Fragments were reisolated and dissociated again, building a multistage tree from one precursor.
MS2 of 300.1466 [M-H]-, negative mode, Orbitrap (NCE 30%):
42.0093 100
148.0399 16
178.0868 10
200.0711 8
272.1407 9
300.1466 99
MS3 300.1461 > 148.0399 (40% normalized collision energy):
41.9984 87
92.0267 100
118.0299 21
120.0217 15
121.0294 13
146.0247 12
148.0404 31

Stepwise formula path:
C15H18N5O2- -(C7H12N4)-> C8H6NO2-
Formula	C15H19N5O2
Smiles	CC(C)Oc1ccc(C(=O)N2CCC(c3nn[nH]n3)C2)cc1
